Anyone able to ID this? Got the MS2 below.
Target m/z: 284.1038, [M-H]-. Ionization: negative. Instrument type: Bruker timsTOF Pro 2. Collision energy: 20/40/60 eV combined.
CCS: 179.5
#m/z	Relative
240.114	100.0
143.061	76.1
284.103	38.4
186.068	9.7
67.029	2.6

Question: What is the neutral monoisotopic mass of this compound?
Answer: 285.1113
Question: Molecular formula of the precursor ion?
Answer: C15H14N3O3-
Question: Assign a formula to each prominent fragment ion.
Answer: 240.114 C14H14N3O-; 186.068 C10H8N3O-; 143.061 C9H7N2-
Question: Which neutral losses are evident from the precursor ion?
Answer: CO2 (carbon dioxide) to 240.114
Question: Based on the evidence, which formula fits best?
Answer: C15H15N3O3
Question: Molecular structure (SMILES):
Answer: O=C(O)C1CCN(C(=O)c2ccc(-n3ccnc3)cc2)C1
